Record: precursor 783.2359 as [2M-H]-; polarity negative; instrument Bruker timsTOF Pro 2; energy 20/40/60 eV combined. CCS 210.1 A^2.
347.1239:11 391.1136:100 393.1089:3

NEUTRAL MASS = 392.1206
FORMULA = C19H21FN2O4S
PRECURSOR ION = C38H41F2N4O8S2-
